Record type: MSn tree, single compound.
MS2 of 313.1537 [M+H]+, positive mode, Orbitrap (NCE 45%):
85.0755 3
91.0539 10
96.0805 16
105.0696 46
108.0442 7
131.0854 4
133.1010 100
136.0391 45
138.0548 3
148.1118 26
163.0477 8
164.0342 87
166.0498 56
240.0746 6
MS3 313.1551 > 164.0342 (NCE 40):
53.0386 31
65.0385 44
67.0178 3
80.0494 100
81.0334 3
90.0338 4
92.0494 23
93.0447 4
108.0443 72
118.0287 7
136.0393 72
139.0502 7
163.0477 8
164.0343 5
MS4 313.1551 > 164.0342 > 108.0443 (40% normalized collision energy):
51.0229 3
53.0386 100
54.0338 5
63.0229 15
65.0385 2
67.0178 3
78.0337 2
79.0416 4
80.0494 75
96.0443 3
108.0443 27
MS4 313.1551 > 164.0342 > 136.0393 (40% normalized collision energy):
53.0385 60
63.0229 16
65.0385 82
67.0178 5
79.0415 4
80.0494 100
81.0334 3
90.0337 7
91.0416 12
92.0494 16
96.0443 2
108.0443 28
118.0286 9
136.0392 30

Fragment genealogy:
C18H21N2O3+ -(C10H15N)-> C8H6NO3+ -(C2O2)-> C6H6NO+
C18H21N2O3+ -(C10H15N)-> C8H6NO3+ -(CO)-> C7H6NO2+
Formula: C18H20N2O3
Smiles: Cc1ncc(C(=O)O)cc1C(=O)NCc1ccc(C(C)C)cc1
Name: 6-methyl-5-({[4-(propan-2-yl)phenyl]methyl}carbamoyl)pyridine-3-carboxylic acid
